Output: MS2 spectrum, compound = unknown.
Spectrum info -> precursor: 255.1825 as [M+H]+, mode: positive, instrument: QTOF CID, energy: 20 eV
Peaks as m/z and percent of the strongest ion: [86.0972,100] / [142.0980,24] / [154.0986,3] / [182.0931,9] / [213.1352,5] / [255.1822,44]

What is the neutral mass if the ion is [M+H]+? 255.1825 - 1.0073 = 254.1752 Da.
Against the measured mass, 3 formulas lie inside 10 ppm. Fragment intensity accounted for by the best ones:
C9H23FN4O3 -0.8 ppm, 73%
C12H22N4O2 +3.7 ppm, 100%
C7H23ClN8 +7.1 ppm, 81%
C12H22N4O2 explains m/z 154.0986 as C7H12N3O+, a fragment for which C7H23ClN8 has no subformula.
Most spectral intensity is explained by C12H22N4O2; it sits at +3.7 ppm with RDBE 4.
The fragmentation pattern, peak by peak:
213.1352 C9H17N4O2+, loss of propene (C3H6)
182.0931 C8H12N3O2+, loss of C4H11N
142.0980 C6H12N3O+, loss of C6H11NO
86.0972 C5H12N+, loss of C7H11N3O2
Cleaved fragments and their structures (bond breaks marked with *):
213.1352 *N(C)CC(=O)Nc1ccn(CCOC)n1
182.0931 *CC(=O)Nc1ccn(CCOC)n1
142.0980 *Nc1ccn(CCOC)n1
86.0972 *CN(C)C(C)C
Structure: COCCn1ccc(NC(=O)CN(C)C(C)C)n1 (C12H22N4O2).
